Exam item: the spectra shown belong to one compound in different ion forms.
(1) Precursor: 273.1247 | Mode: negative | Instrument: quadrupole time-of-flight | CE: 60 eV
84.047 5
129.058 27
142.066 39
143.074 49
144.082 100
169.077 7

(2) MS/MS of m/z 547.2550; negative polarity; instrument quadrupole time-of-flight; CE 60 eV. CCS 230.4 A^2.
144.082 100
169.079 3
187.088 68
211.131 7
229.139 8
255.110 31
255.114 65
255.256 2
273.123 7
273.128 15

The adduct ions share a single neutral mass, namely 274.1320 from 273.1247 as [M-H]-; 274.1311 from 547.2550 as [2M-H]-.
{"formula": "C15H18N2O3", "fragments": "from the [M-H]- precursor, 169.077 C11H9N2-, 144.082 C10H10N-, 143.074 C10H9N-, 142.066 C10H8N-, 129.058 C9H7N-", "smiles": "Cc1ccc2[nH]c(C(=O)NCCCC(=O)O)cc2c1C"}
